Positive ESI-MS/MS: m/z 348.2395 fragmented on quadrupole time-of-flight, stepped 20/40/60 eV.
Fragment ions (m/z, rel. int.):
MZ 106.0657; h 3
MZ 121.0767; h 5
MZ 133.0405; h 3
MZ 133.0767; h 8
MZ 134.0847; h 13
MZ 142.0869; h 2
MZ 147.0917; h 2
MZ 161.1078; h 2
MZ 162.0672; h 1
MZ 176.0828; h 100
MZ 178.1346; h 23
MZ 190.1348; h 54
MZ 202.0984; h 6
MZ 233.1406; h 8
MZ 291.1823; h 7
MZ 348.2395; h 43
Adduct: [M+H]+
Formula: C18H29N5O2
Groups: methoxy; tertiary amine; aniline nitrogen; urea; pyridine; piperidine; piperazine
Name: 3-methoxy-N-{[6-(4-methylpiperazin-1-yl)pyridin-3-yl]methyl}piperidine-1-carboxamide
Smiles: C1CN(c2ccc(CNC(=O)N3CCCC(OC)C3)cn2)CCN1C
